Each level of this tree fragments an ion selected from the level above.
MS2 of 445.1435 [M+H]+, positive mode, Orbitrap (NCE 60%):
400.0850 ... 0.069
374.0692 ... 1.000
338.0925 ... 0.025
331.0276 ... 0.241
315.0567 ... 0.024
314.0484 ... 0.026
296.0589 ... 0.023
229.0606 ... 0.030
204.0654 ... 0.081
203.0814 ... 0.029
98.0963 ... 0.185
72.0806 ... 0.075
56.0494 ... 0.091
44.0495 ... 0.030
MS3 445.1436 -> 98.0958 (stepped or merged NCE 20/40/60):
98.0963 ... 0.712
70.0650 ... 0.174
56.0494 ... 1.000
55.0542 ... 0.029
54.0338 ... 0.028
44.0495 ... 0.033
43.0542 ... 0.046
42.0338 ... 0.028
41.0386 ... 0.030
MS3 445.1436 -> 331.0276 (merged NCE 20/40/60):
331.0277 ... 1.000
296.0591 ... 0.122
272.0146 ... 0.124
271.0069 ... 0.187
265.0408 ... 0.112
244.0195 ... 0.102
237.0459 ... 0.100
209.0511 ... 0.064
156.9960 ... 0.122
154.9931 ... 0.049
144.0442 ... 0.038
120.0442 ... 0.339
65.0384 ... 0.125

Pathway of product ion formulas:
C22H23ClFN4O3+ -(C16H11ClFN3O3)-> C6H12N+
C22H23ClFN4O3+ -(C6H14N2)-> C16H9ClFN2O3+
{"formula": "C22H22ClFN4O3", "smiles": "CCN1CCN(c2nc3cc(C(=O)OC)ccc3c(=O)n2-c2ccc(F)c(Cl)c2)CC1"}
